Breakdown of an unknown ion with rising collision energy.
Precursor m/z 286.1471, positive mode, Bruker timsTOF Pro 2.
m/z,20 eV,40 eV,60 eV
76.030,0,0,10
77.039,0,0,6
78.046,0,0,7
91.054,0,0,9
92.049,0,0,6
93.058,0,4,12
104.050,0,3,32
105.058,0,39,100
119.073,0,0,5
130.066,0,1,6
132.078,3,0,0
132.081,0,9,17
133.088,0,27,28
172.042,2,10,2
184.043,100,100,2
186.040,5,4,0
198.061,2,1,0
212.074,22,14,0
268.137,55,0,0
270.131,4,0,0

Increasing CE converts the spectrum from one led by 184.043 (C8H10NO2S+) to one led by 105.058 (C7H7N+).
Q: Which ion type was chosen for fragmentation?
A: [M+H]+
Q: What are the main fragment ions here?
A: 268.137 C14H22NO2S+; 212.074 C10H14NO2S+; 184.043 C8H10NO2S+; 133.088 C9H11N+; 132.081 C9H10N+; 105.058 C7H7N+; 104.050 C7H6N+; 93.058 C6H7N+
Q: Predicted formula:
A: C14H23NO3S
Q: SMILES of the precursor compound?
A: CCC(C)C(C)(O)CNc1ccc(S(C)(=O)=O)cc1
